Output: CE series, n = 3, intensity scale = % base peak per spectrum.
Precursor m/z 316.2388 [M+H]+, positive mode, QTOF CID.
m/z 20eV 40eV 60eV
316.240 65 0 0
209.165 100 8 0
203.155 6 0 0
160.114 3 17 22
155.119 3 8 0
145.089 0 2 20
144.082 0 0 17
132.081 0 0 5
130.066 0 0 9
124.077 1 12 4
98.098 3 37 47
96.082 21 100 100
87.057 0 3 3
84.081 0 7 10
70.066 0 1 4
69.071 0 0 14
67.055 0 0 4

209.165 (C12H21N2O+) is most intense at low collision energy but is overtaken by 96.082 (C6H10N+) at high collision energy.
FORMULA	C19H29N3O
SMILES	Cc1ccc(NC2CCN(CC(=O)NC3CCCC3)CC2)cc1
